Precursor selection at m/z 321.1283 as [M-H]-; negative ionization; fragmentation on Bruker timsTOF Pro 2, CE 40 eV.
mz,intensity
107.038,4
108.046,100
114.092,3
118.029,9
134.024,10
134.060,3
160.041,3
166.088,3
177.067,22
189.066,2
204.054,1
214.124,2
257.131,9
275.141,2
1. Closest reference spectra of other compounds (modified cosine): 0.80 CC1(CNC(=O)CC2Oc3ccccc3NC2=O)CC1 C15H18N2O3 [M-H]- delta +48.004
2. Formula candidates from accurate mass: C16H22N2O3S (+1.4 ppm), C11H23ClN6OS (+4.1 ppm), C18H23ClO3 (+6.2 ppm), C13H26N2O3S2 (-9.0 ppm); 45 CHNOPSFCl formulas within 10 ppm
3. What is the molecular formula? C16H22N2O3S
4. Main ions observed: 257.131 C15H17N2O2-, 177.067 C9H9N2O2-, 134.024 C7H4NO2-, 118.029 C7H4NO-, 108.046 C6H6NO-
5. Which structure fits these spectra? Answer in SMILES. CC(C)(C)CC(=O)N1CSCC1C(=O)Nc1ccccc1O
